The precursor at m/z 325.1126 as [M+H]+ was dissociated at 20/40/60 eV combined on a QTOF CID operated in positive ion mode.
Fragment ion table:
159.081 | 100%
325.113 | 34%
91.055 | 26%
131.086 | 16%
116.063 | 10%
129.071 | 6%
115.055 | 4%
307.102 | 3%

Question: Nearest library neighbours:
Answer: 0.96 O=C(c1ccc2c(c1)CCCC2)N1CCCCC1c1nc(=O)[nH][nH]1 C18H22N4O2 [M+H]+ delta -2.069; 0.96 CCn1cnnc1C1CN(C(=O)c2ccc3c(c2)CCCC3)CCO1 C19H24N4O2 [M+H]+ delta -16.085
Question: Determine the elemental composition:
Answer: C17H16N4OS
Question: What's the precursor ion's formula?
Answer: C17H17N4OS+
Question: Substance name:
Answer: N-{5-cyano-2H,3H-imidazo[2,1-b][1,3]thiazol-6-yl}-5,6,7,8-tetrahydronaphthalene-2-carboxamide
Question: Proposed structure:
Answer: S1CCn2c1nc(NC(=O)c1ccc3c(c1)CCCC3)c2C#N
